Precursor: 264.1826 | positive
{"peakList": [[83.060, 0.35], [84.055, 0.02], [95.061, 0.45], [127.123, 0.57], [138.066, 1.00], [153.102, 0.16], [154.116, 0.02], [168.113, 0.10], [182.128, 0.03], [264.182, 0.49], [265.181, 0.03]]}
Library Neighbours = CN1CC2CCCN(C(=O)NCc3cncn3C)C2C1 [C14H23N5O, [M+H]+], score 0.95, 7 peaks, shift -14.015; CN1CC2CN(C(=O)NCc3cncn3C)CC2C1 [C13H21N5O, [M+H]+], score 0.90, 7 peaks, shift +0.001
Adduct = [M+H]+
Candidate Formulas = C13H21N5O (+2.7 ppm), C12H26ClN3O (-4.2 ppm), C12H25NO5 (+7.8 ppm); 6 CHNOPSFCl formulas within 10 ppm
Formula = C13H21N5O
Precursor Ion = C13H22N5O+
Fragments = 153.102 C8H13N2O+; 138.066 C6H8N3O+; 127.123 C7H15N2+; 95.061 C5H7N2+; 83.060 C4H7N2+
Groups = tertiary amine, urea, pyrrolidine, imidazole
Smiles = c1(CNC(=O)N2CCC3CN(C)CC32)cncn1C
Name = 5-methyl-N-[(1-methyl-1H-imidazol-5-yl)methyl]-octahydropyrrolo[3,4-b]pyrrole-1-carboxamide
Instrument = Bruker timsTOF Pro 2
Collision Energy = 20 eV
Ccs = 166.5
